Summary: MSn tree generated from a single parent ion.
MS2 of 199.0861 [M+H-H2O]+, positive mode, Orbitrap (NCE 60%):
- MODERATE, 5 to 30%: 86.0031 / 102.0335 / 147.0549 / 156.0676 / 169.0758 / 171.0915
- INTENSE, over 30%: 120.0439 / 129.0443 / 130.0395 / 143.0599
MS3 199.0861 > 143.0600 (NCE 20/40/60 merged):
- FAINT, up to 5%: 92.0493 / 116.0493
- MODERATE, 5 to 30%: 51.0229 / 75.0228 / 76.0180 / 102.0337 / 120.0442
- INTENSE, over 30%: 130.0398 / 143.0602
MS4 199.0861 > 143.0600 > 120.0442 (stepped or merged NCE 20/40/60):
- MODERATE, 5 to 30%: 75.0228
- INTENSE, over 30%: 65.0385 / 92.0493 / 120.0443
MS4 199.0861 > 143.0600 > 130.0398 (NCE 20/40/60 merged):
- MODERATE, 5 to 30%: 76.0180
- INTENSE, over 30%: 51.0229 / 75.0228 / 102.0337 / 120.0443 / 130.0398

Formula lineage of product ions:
C12H11N2O+ -(C3H4O)-> C9H7N2+
Formula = C12H12N2O2
Smiles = CC(Cc1cnc2ccccc2n1)C(=O)O
